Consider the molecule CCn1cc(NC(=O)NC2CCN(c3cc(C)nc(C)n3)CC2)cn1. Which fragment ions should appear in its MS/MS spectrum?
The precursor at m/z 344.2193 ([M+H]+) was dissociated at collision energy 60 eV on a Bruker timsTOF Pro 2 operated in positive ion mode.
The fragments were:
- STRONG (30-100%): 136.0875 / 190.1348 / 233.1405
- MEDIUM (5-30%): 107.0613 / 109.0769 / 138.0666 / 162.1035 / 207.1616
- WEAK (0-5%): 124.0881 / 150.1033 / 151.0871 / 164.0829
CCS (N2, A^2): 194.3
